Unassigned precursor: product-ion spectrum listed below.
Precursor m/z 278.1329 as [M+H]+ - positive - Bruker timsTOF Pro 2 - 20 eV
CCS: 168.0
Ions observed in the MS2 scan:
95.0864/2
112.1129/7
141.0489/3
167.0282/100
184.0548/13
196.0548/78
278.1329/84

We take [M+H]+, so the intact neutral weighs 278.1329 - 1.0073 = 277.1256 Da.
With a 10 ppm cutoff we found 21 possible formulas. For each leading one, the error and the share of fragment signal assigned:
C14H19N3OS +2.7 ppm, 100%
C13H21ClFNO2 +4.1 ppm, 99%
C12H21FNO3P +4.7 ppm, 43%
Equal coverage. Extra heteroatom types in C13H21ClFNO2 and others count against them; C14H19N3OS stands (+2.7 ppm, RDBE 7).
MS2 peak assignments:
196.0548 C8H10N3OS+, loss of C6H10
184.0548 C7H10N3OS+, loss of C7H10
167.0282 C7H7N2OS+, loss of C7H13N
112.1129 C7H14N+, loss of C7H6N2OS
Putative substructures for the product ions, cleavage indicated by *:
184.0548 *N(*)C(=O)Nc1ccc(SC)cn1
167.0282 *C(=O)Nc1ccc(SC)cn1
112.1129 *N1CC2C(C1)C2(C)C
Everything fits CSc1ccc(NC(=O)N2CC3C(C2)C3(C)C)nc1, a C14H19N3OS molecule.
Isomeric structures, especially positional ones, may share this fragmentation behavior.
